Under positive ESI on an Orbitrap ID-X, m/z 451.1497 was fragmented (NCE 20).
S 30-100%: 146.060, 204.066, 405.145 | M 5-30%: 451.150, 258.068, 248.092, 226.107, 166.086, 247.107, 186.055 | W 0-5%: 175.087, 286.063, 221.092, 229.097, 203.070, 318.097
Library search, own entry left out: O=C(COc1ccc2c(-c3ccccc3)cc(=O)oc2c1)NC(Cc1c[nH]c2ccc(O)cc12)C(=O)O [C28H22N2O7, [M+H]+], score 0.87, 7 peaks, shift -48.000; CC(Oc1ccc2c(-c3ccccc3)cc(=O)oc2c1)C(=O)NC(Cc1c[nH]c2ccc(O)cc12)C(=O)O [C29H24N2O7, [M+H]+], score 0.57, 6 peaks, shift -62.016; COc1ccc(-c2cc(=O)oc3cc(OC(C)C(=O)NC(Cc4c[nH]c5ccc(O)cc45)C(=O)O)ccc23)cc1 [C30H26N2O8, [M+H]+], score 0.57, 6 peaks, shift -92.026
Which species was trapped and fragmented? [M+H]+
Possible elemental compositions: C24H22N2O7 (-0.6 ppm), C22H22ClF3N4O (-2.2 ppm), C14H24Cl2F4N8 (-2.9 ppm), C14H24Cl2N10O3 (+3.2 ppm), C24H25ClF2O4 (+3.3 ppm); 141 CHNOPSFCl formulas within 5 ppm
Elemental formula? C24H22N2O7
What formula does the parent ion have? C24H23N2O7+
Parent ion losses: CH2O2 (formic acid (or H2O + CO)) to 405.145
State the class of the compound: Tryptamines and derivatives
Propose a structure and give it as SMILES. Cc1cc(=O)oc2cc(OC(C)C(=O)NC(Cc3c[nH]c4ccc(O)cc34)C(=O)O)ccc12
